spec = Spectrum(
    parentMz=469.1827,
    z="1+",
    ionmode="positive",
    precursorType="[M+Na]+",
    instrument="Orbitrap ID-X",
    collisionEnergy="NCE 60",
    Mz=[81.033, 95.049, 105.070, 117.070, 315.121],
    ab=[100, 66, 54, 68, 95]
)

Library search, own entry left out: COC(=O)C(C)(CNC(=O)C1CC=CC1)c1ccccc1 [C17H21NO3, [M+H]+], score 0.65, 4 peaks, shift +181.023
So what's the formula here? C24H30O8
Write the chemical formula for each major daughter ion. 315.121 C16H20NaO5+; 117.070 C9H9+; 105.070 C8H9+; 95.049 C6H7O+; 81.033 C5H5O+
Natural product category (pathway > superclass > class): Terpenoids / Diterpenoids
Deduced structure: CC(=O)OCC12C(=O)CC(C)C3(CC(c4ccoc4)OC3OC(C)=O)C1CCCC21CO1
Record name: Gnaphalidin
Isolated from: Teucrium gnaphalodes
